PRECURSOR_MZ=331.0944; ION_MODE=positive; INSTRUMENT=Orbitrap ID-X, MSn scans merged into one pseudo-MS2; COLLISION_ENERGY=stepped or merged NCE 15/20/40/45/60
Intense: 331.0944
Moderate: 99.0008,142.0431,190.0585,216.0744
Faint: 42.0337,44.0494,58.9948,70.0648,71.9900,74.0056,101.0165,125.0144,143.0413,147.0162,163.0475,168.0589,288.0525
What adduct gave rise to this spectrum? [M+H]+. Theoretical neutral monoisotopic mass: 330.0875. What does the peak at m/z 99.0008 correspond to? C3H3N2S+. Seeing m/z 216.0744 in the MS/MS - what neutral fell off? C3H5N3S. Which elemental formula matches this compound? C12H13F3N6S. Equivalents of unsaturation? 8. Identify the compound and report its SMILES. Cc1nnc(N2CCN(c3cc(C(F)(F)F)ncn3)CC2)s1.
